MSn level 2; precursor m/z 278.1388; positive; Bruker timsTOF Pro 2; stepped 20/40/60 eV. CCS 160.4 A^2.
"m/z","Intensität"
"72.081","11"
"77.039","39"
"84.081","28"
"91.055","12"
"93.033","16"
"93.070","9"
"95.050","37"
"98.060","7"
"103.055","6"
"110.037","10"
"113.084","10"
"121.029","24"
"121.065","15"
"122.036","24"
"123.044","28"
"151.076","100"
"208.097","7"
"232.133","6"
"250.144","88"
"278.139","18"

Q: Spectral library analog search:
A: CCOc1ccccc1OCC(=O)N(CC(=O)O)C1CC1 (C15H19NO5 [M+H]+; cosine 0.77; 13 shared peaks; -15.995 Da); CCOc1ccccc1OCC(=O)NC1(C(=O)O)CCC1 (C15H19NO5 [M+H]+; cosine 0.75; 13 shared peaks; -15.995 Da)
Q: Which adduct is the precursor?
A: [M+H-NH3]+
Q: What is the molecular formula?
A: C15H22N2O4
Q: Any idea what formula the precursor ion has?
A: C15H20NO4+
Q: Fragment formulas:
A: 250.144 C14H20NO3+, 151.076 C9H11O2+, 123.044 C7H7O2+, 122.036 C7H6O2+, 121.029 C7H5O2+, 95.050 C6H7O+, 84.081 C5H10N+, 77.039 C6H5+
Q: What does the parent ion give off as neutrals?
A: CO (carbon monoxide) to 250.144
Q: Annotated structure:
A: O(CC)c1ccccc1OCC(=O)NCC(C)(C)C(N)=O
